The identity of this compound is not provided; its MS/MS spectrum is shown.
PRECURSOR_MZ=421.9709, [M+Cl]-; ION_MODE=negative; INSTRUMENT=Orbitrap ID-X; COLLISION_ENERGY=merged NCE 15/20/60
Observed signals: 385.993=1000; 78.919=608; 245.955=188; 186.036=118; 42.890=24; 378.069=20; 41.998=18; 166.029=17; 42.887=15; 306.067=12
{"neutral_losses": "ClH (hydrogen chloride) to 385.993", "formula": "C17H11BrFN3O2", "class": "Organooxygen compounds / Carbonyl compounds", "name": "ERK5-IN-2", "smiles": "O=C(Nc1cccnc1)c1cc(C(=O)c2c(F)cccc2Br)c[nH]1"}
